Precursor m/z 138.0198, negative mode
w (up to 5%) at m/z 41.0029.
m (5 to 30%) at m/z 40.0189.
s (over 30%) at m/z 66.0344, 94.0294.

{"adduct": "[M-H]-", "formula": "C6H5NO3", "fragments": "94.0294 C5H4NO-, 66.0344 C4H4N-", "neutral_losses": "CO2 (carbon dioxide) to 94.0294", "rdbe": "5", "np_class": "Amino acids and Peptides / Small peptides / Aminoacids", "smiles": "O=C(O)c1ncccc1O", "name": "3-HYDROXYPICOLINIC ACID", "reported_from": "Streptomyces virginiae, Aloe africana", "instrument": "Orbitrap ID-X", "collision_energy": "NCE 60"}
